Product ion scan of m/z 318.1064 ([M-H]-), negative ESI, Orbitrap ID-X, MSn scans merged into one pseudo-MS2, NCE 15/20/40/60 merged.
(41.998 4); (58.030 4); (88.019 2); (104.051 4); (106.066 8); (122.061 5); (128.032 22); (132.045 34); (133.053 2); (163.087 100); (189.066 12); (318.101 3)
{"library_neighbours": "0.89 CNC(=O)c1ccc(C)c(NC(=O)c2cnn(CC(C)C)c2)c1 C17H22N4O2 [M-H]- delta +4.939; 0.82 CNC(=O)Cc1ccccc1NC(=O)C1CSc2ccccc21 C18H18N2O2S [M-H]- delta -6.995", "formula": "C16H15F2N3O2", "diagnostic_ions": "41.998 = cyanate", "groups": "amide, urea, benzene ring, aryl fluoride", "smiles": "CNC(=O)Cc1ccc(NC(=O)Nc2c(F)cccc2F)cc1"}
